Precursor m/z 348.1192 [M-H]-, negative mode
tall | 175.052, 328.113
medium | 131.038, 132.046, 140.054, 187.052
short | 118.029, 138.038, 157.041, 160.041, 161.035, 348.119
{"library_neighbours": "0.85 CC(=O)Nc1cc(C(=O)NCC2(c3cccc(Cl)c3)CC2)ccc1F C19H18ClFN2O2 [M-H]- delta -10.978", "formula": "C17H20FN3O2S", "groups": "amide, benzene ring, thiazole, aryl fluoride", "smiles": "CCc1nc(CCNC(=O)c2ccc(F)c(NC(C)=O)c2)sc1C", "instrument": "Bruker timsTOF Pro 2", "collision_energy": "stepped 20/40/60 eV", "ccs": "181.4"}
